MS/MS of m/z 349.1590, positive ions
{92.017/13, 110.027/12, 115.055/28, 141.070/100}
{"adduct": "[M+H]+", "formula": "C18H24N2O3S", "smiles": "CC(C)(C)S(=O)(=O)CCNC(=O)NCc1ccc2ccccc2c1", "instrument": "Bruker timsTOF Pro 2", "collision_energy": "60 eV", "ccs": "180.6"}
